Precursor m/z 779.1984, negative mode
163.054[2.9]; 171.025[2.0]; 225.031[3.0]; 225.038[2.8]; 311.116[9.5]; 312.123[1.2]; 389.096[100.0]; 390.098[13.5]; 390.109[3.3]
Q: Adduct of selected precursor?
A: [2M-H]-
Q: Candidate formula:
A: C14H22N4O5S2
Q: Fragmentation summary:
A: 389.096 C14H21N4O5S2-
Q: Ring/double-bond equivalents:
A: 6
Q: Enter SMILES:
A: CS(=O)(=O)N1CCN(CCC(=O)Nc2cccc(S(N)(=O)=O)c2)CC1
Q: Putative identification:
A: 3-(4-methanesulfonylpiperazin-1-yl)-N-(3-sulfamoylphenyl)propanamide
Q: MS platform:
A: Bruker timsTOF Pro 2
Q: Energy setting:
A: stepped 20/40/60 eV
Q: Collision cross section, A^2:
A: 249.9
